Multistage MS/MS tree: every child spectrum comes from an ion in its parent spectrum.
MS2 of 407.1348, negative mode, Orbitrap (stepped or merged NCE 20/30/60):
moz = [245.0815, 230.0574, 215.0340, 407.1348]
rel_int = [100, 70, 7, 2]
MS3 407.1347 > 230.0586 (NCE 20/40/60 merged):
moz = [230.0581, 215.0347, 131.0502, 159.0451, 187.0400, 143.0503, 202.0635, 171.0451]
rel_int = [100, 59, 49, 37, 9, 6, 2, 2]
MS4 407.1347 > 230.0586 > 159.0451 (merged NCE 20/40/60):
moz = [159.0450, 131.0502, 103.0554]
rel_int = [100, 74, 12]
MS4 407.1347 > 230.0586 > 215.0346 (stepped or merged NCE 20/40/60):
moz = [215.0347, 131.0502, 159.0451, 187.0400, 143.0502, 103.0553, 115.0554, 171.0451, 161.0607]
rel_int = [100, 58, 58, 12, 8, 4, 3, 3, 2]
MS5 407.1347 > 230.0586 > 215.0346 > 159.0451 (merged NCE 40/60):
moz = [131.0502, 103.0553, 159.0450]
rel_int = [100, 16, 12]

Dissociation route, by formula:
C20H23O9- -(C7H13O5)-> C13H10O4- -(CH3)-> C12H7O4- -(C2O2)-> C10H7O2-
ADDUCT: [M-H]-
FORMULA: C20H24O9
NP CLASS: Polyketides > Naphthalenes
SMILES: COc1cc(OC2OC(CO)C(O)C(O)C2O)c2c(O)c(C(C)=O)c(C)cc2c1
NAME: Torachrysone 8-O-Glucoside
